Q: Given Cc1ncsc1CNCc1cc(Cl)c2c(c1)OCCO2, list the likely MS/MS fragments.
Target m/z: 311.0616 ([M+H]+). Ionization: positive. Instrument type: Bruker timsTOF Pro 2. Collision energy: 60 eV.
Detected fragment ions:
Intermediate (5 to 30%): 74.016 [C6H2+],85.011,100.022 [C4H6NS+],101.040 [C8H5+],102.047 [C8H6+],112.022 [C5H6NS+],121.029 [C7H5O2+],138.995 [C7H4ClO+],155.026 [C8H8ClO+],165.011 [C9H6ClO+]
Dominant (over 30%): 75.024 [C6H3+],91.055 [C7H7+],111.000 [C6H4Cl+],157.005 [C7H6ClO2+],183.021 [C9H8ClO2+]
CCS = 175.1
